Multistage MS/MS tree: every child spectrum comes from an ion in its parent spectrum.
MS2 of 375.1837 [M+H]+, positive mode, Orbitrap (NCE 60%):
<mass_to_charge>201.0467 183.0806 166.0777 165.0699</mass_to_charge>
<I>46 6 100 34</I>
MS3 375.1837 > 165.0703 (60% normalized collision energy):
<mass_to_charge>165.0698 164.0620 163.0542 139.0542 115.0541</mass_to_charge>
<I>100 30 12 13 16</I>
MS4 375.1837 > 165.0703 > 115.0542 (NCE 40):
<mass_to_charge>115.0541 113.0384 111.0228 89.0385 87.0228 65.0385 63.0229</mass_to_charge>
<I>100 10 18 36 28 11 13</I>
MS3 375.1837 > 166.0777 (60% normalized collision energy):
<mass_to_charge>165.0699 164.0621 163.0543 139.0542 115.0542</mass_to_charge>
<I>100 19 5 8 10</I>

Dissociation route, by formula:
C21H28ClN2O2+ -(C8H19ClN2O2)-> C13H9+ -(C4H2)-> C9H7+
C21H28ClN2O2+ -(C8H18ClN2O2)-> C13H10+
{"formula": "C21H27ClN2O2", "smiles": "OCCOCCN1CCN(C(c2ccccc2)c2ccc(Cl)cc2)CC1", "name": "hydroxyzine"}
